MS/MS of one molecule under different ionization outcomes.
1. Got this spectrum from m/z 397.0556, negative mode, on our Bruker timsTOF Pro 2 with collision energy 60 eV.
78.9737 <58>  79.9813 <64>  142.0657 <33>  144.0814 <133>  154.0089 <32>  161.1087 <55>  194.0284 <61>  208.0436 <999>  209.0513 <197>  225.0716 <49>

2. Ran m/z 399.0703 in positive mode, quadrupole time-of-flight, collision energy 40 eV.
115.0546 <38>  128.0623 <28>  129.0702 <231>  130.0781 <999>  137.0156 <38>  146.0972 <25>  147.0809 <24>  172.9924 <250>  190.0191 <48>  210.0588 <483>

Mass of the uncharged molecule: 398.0629 from 397.0556 as [M-H]-; 398.0630 from 399.0703 as [M+H]+.
Which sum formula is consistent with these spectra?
C18H20Cl2N2O2S
Annotated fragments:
from the [M+H]+ precursor, 210.0588 C10H12NO2S+, 190.0191 C8H10Cl2N+, 172.9924 C8H7Cl2+, 130.0781 C10H10+, 129.0702 C10H9+
Proposed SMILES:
c1c(Cl)cc(Cl)cc1CCNC1CCCc2ccc(S(N)(=O)=O)cc21
